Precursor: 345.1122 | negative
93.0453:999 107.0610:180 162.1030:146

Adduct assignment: [M-H]-
Provide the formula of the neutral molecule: C17H19ClN4O2
Canonical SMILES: COc1cc(NC(=O)N2CCN(c3ccncc3)CC2)ccc1Cl
Instrument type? Orbitrap ID-X
Which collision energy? 60% (normalized)
